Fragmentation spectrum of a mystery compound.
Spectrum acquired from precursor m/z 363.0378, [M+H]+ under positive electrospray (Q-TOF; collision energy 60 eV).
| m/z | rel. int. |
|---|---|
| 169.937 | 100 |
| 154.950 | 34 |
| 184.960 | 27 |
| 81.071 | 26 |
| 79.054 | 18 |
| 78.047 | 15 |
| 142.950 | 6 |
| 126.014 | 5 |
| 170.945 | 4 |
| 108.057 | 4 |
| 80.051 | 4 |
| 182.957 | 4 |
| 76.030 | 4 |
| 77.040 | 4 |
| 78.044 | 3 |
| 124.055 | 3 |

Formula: C13H19BrN2O3S
Groups: methoxy; primary amine; sulfonamide; benzene ring; aryl bromide
Smiles: c1c(OC)ccc(Br)c1S(=O)(=O)NC1CCCC1CN
